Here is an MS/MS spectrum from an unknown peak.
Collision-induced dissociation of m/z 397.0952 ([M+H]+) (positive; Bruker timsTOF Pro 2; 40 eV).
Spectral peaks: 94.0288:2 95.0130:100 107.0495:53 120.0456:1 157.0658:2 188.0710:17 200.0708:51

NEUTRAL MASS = 396.0877
PRECURSOR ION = C21H18ClN2O4+
FORMULA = C21H17ClN2O4
SMILES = O=C(Nc1ccc(CNC(=O)C2Cc3cc(Cl)ccc3O2)cc1)c1ccco1
